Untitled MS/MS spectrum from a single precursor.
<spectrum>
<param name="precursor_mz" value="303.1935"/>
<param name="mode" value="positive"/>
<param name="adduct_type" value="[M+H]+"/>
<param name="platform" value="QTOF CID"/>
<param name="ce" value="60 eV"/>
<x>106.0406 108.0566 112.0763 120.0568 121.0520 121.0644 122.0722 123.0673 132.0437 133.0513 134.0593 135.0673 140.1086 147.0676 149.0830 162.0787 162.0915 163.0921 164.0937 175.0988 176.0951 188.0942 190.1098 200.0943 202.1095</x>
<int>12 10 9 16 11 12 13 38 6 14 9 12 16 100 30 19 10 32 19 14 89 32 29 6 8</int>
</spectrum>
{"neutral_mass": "302.1855", "precursor_ion": "C15H23N6O+", "fragments": "190.1098 C9H12N5+, 188.0942 C9H10N5+, 176.0951 C8H10N5+, 164.0937 C7H10N5+, 162.0787 C7H8N5+, 149.0830 C7H9N4+, 147.0676 C7H7N4+, 140.1086 C8H14NO+", "formula": "C15H22N6O", "rdbe": "8", "groups": "lactam; aniline nitrogen; piperazine; pyrazole; pyrimidine", "smiles": "C1(CC)C(=O)N(CC)CCN1c1nc(C)nc2c1cnn2C"}
